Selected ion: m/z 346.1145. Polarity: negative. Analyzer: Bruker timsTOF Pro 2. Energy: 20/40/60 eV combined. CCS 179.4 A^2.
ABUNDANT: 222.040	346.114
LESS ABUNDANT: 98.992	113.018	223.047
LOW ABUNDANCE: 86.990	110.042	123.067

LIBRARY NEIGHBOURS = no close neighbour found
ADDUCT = [M-H]-
FORMULA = C16H18FN5OS
FRAGMENTS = 222.040 C11H9FNOS-, 123.067 C5H7N4-, 98.992 C4H3OS-, 86.990 C3H3OS-
RDBE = 10
GROUPS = lactam, thioether, benzene ring, aryl fluoride
NAME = 3-{[(1-cyclopropyl-1H-1,2,3,4-tetrazol-5-yl)methyl]sulfanyl}-1-(3-fluorophenyl)piperidin-2-one
SMILES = O=C1C(SCc2nnnn2C2CC2)CCCN1c1cccc(F)c1
